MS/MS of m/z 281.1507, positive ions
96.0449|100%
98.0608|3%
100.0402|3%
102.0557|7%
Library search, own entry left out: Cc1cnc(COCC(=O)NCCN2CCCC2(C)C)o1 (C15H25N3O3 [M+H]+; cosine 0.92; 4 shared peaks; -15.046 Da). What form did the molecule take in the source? [M+H]+. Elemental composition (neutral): C14H20N2O4. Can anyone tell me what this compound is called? 2-[(5-methyl-1,3-oxazol-2-yl)methoxy]-1-{8-oxa-5-azaspiro[3.5]nonan-5-yl}ethan-1-one. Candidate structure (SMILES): Cc1cnc(COCC(=O)N2CCOCC23CCC3)o1. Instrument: Bruker timsTOF Pro 2. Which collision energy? 40 eV.
